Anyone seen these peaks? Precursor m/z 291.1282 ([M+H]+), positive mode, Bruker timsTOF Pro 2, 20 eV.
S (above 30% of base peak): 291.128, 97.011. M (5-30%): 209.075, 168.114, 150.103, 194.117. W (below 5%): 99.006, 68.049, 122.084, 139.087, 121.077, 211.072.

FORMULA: C14H18N4OS
SMILES: Cc1cnn(C2CN(CC(=O)NCc3cccs3)C2)c1
